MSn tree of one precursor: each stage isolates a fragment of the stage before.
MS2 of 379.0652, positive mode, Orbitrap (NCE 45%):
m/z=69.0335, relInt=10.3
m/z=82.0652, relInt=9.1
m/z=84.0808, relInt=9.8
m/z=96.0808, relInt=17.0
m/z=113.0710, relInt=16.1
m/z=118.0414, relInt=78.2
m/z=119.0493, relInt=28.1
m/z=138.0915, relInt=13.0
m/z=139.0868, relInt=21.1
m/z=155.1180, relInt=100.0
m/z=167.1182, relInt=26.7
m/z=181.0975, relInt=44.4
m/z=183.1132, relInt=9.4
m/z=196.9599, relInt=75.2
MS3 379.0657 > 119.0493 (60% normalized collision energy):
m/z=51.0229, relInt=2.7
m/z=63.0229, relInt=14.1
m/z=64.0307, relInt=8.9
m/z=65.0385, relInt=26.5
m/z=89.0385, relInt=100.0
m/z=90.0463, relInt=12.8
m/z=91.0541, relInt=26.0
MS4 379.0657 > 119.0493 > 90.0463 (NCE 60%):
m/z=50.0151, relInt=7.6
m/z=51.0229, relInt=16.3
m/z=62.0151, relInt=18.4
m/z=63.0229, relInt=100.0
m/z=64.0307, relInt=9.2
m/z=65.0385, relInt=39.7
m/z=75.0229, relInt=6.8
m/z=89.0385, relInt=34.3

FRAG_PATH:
C17H20BrN2O3+ -(C9H13BrN2O2)-> C8H7O+ -(CHO)-> C7H6+
adduct	[M+H]+
formula	C17H19BrN2O3
smiles	O=C1CC2(CCN(C(=O)C3COc4ccc(Br)cc43)CC2)CN1
